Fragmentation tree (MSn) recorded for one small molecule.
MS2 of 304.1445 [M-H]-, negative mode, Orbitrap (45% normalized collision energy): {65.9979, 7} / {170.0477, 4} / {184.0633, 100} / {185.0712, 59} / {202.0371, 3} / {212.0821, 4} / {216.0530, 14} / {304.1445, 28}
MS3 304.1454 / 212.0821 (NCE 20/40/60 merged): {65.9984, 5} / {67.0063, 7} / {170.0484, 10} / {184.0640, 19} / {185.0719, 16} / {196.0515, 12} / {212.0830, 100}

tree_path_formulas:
C19H18N3O-, minus C7H8 gives C12H10N3O-
- What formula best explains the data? C19H19N3O
- Which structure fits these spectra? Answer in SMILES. CN(Cc1ccccc1)Cc1cc(=O)nc(-c2ccccc2)[nH]1
